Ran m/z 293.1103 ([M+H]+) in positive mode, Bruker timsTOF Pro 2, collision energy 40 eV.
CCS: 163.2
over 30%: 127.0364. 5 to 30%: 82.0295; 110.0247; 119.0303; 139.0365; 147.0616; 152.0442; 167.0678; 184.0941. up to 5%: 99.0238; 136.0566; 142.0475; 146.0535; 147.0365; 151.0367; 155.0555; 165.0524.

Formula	C15H14F2N2O2
Smiles	O=C(Cc1ccon1)NCC1(c2ccc(F)cc2F)CC1
